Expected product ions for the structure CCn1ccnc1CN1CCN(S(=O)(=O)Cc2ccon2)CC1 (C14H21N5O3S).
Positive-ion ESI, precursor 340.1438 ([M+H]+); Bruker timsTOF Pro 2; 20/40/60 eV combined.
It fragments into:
# m/z	INTENSITY
109.0765	1000
340.1442	337
81.0450	211
244.0753	112
98.0838	30
97.0763	27
Collision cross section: 174.0
